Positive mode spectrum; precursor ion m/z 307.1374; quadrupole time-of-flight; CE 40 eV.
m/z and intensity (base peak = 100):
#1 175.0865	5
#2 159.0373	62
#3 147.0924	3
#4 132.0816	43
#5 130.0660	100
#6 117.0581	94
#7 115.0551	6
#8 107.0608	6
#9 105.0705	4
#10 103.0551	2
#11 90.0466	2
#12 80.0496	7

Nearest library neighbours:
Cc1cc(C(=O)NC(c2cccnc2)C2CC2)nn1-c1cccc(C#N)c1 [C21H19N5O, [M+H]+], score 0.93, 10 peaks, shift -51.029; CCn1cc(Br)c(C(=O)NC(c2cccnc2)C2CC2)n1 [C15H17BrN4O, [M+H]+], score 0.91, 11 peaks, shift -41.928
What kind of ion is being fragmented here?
[M+H]+
Calc. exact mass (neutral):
306.1292
Formula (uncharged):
C15H16F2N4O
For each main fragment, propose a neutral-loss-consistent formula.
175.0865 C10H11N2O+, 159.0373 C6H5F2N2O+, 107.0608 C6H7N2+, 80.0496 C5H6N+
Can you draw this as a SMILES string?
Cn1nc(C(=O)NC(c2cccnc2)C2CC2)cc1C(F)F
